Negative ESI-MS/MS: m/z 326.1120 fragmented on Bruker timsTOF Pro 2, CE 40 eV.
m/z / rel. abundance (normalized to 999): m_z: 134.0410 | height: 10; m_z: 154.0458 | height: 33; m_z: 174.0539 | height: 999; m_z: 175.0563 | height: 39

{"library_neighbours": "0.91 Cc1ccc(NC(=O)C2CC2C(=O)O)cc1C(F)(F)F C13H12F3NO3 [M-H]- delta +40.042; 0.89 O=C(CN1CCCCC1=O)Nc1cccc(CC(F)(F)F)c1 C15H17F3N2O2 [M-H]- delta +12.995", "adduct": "[M-H]-", "neutral_mass": "327.1195", "candidate_formulas": "C15H16F3N3O2 (-0.6 ppm), C14H27Cl2NOS (+0.7 ppm), C9H18FN5O7 (+0.8 ppm), C10H17ClF3N7 (+2.0 ppm), C11H26N3O2PS2 (-3.5 ppm); 50 CHNOPSFCl formulas within 10 ppm", "formula": "C15H16F3N3O2", "fragments": "174.0539 C8H7F3N-; 154.0458 C8H6F2N-", "smiles": "Cc1noc(CCCC(=O)Nc2ccc(C)c(C(F)(F)F)c2)n1"}
